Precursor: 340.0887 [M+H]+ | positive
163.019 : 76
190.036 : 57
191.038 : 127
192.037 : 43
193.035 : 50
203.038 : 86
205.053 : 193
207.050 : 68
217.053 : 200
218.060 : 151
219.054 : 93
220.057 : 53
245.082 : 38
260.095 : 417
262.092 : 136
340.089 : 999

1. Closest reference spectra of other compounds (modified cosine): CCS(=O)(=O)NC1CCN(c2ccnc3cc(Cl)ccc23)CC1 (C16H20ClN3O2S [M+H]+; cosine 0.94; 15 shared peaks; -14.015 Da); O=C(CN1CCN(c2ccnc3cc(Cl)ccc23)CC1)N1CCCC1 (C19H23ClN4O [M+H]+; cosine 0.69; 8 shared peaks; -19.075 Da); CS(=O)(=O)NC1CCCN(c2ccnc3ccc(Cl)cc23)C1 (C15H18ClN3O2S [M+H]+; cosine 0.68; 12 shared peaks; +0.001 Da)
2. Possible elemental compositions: C15H18ClN3O2S (+1.8 ppm), C8H17F3N3O6P (+2.1 ppm), C21H13N3S (-4.7 ppm), C11H18ClN3O7 (-5.6 ppm), C16H16F2NO3P (-6.4 ppm); 90 CHNOPSFCl formulas within 10 ppm
3. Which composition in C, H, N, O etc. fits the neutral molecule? C15H18ClN3O2S
4. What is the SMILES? O=S(C)(=O)NC1CCN(c2ccnc3cc(Cl)ccc23)CC1
5. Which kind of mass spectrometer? Bruker timsTOF Pro 2
6. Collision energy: 20/40/60 eV combined
7. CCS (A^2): 178.6
